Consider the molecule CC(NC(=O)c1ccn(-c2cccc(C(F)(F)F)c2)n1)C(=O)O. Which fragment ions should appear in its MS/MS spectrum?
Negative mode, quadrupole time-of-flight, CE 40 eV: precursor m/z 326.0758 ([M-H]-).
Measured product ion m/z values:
LARGE [> 30 %]: 211.0494 [C10H6F3N2-], 184.0391, 160.0385. SMALL [≤ 5 %]: 186.0545, 126.0354 [C9H4N-].
CCS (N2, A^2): 182.8
